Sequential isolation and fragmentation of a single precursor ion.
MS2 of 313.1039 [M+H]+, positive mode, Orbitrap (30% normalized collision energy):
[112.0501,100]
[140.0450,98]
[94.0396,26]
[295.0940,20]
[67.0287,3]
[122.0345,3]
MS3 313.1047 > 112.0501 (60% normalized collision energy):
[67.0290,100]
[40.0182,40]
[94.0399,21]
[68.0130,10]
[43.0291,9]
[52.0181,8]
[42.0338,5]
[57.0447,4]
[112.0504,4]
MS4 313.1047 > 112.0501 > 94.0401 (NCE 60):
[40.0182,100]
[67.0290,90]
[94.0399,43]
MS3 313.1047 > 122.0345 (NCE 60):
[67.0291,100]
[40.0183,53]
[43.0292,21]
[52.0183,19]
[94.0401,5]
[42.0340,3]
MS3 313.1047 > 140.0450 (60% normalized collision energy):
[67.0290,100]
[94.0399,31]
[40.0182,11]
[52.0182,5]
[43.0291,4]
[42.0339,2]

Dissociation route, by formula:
C14H13N6O3+ -(C9H9N3O2)-> C5H4N3O+
Question: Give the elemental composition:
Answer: C14H12N6O3
Question: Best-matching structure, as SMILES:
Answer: Nc1nccnc1C(=O)Nc1cccc(N2C(=O)CNC2=O)c1
